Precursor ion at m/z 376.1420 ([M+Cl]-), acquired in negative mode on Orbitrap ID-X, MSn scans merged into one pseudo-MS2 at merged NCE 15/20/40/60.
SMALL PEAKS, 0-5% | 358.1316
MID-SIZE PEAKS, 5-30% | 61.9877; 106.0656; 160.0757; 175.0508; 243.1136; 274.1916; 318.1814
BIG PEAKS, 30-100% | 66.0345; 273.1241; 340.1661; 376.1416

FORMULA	C19H23N3O3
SMILES	CNC(=O)c1cccc(NC(=O)CC2(n3cccc3)CCOCC2)c1
